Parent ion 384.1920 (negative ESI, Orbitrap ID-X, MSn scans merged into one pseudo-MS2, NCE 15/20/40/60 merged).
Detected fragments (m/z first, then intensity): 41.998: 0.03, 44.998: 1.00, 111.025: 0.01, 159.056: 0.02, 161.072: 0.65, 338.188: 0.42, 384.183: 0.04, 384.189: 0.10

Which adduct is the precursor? [M+HCOO]-. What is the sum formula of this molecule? C20H25N3O2. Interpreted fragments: 338.188 C20H24N3O2-, 161.072 C9H9N2O-. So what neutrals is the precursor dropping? CH2O2 (formic acid from the adduct) to 338.188. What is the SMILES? O=C(Nc1ccc2c(c1)C(=O)NCC2)NC1CC2CC1C1CCCC21.
